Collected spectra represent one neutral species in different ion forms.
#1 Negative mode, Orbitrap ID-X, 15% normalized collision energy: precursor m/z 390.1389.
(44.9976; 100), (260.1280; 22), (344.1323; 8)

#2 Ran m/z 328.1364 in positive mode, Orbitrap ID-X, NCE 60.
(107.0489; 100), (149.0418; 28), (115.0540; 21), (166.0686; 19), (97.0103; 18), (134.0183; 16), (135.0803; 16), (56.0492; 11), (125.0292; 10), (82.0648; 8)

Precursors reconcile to 345.1407 from 390.1389 as [M+HCOO]-; 345.1397 from 328.1364 as [M+H-H2O]+.
FORMULA: C19H23NO3S
FRAGMENTS: from the [M+H-H2O]+ precursor, 166.0686 C9H12NS+, 149.0418 C9H9S+, 115.0540 C9H7+, 107.0489 C7H7O+, 97.0103 C5H5S+
SMILES: CCOc1ccc(CC(=O)NCC(O)(c2cccs2)C2CC2)cc1
